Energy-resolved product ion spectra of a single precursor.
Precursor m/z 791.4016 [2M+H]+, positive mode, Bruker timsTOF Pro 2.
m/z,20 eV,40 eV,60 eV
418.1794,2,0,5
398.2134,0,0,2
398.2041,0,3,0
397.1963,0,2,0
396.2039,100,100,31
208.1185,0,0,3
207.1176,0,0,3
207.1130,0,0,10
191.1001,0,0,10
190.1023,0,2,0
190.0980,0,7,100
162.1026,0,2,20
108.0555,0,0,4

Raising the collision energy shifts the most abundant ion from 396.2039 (C21H26N5O3+) to 190.0980 (C10H12N3O+).
1. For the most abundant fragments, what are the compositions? 396.2039 C21H26N5O3+; 190.0980 C10H12N3O+; 162.1026 C9H12N3+
2. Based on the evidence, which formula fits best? C21H25N5O3
3. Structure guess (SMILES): COc1ccc(NC(=O)C2CCN(c3ncccn3)CC2)cc1N1CCCC1=O
